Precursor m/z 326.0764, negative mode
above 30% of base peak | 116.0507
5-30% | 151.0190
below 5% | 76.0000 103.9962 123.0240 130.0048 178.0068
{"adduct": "[M-H]-", "formula": "C14H12F3N3O3", "smiles": "COC(=O)c1cc(C(=O)NCC(F)(F)F)n(-c2ccccc2)n1", "instrument": "Bruker timsTOF Pro 2", "collision_energy": "60 eV", "ccs": "173.0"}
